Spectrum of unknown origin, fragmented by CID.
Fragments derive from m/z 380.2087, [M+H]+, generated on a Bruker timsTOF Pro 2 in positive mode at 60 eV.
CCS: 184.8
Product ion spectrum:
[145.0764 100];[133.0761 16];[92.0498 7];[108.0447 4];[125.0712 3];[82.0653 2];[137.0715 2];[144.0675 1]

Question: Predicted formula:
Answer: C21H25N5O2
Question: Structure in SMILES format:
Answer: CC(=O)NCc1cc(OC2CCN(Cc3cnc4cc(C)ccn34)C2)ccn1
Question: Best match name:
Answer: N-[(4-{[1-({7-methylimidazo[1,2-a]pyridin-3-yl}methyl)pyrrolidin-3-yl]oxy}pyridin-2-yl)methyl]acetamide
